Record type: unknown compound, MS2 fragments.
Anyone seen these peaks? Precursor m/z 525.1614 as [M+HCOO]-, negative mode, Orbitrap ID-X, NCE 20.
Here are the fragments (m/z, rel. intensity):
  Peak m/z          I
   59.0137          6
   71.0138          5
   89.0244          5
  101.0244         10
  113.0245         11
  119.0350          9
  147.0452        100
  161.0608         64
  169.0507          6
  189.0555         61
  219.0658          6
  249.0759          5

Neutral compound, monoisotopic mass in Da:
480.1632
Which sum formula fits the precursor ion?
C24H29O13-
Determine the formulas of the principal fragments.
189.0555 C11H9O3-, 161.0608 C10H9O2-, 147.0452 C9H7O2-, 113.0245 C5H5O3-, 101.0244 C4H5O3-
Can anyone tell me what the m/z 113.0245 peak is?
C5H5O3-
Loss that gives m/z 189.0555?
C13H20O10
Which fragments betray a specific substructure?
113.0245 = hexuronic-acid or hexose ring fragment; 59.0137 = acetate or sugar cross-ring ion
Empirical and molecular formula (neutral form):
C23H28O11
From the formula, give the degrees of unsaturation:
10
Which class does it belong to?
Lipids and lipid-like molecules > Fatty Acyls > Fatty acyl glycosides
Functional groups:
ester, alcohol, methoxy, glycoside, benzene ring
2D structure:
COC(=O)C1=CC(O)C(O)C(OC2OC(COC(=O)C=Cc3ccccc3)C(O)C(O)C2O)C1
